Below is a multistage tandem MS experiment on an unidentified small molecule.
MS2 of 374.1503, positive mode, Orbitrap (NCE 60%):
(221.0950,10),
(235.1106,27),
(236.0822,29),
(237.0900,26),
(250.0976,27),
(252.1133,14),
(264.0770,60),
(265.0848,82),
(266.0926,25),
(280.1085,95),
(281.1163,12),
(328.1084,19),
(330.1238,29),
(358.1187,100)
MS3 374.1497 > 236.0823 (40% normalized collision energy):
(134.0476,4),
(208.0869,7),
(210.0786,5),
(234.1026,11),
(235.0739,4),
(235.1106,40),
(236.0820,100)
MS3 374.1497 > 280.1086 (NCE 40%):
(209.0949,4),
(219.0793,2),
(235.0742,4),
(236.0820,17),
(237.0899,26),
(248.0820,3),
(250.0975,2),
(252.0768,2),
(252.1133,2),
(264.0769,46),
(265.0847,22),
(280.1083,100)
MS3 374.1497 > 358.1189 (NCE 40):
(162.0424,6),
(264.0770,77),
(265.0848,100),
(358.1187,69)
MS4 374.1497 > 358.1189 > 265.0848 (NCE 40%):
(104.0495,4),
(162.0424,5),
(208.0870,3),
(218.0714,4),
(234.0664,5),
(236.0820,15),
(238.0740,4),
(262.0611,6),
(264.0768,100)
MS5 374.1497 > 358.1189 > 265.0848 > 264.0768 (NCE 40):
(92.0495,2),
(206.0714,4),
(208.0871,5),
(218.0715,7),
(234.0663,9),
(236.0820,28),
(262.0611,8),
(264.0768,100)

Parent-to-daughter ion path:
C22H20N3O3+ -(C8H10O2)-> C14H10N3O+
C22H20N3O3+ -(C6H6O)-> C16H14N3O2+
C22H20N3O3+ -(CH4)-> C21H16N3O3+
Give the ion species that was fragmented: [M+H]+
What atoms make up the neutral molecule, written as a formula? C22H19N3O3
Structure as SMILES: COc1cc2ncnc(Nc3ccc(Oc4ccccc4)cc3)c2cc1OC
